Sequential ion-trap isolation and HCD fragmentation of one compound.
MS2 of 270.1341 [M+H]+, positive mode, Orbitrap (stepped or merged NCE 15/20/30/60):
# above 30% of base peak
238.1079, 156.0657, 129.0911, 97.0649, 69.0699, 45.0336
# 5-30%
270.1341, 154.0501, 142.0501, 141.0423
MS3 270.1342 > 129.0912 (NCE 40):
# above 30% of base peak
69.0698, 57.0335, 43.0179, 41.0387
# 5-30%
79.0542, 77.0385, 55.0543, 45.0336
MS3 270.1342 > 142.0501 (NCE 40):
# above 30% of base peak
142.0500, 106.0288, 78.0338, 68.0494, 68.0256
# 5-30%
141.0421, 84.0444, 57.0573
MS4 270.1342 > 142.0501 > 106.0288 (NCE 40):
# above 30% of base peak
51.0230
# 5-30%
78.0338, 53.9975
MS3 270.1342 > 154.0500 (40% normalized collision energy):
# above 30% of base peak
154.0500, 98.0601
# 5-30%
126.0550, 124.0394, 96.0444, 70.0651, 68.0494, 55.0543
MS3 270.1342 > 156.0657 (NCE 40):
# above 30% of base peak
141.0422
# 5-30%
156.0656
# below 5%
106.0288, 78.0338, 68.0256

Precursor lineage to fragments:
C13H20NO5+ -(C6H7NO3)-> C7H13O2+
C13H20NO5+ -(C7H12O2)-> C6H8NO3+ -(H4O2)-> C6H4NO+
C13H20NO5+ -(C6H12O2)-> C7H8NO3+
C13H20NO5+ -(C6H10O2)-> C7H10NO3+
formula	C13H19NO5
smiles	COC(O)(CC(C)C)C1Oc2cc(C)[nH]c(=O)c2O1
